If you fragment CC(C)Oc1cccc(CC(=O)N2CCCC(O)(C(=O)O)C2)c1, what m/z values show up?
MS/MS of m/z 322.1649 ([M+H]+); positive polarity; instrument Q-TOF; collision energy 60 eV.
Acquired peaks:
77.0391 = 33 "C6H5+", 79.0549 = 13 "C6H7+", 82.0658 = 13 "C5H8N+", 100.0762 = 24 "C5H10NO+", 107.0495 = 100 "C7H7O+", 110.0605 = 11 "C6H8NO+", 128.0712 = 5 "C6H10NO2+"
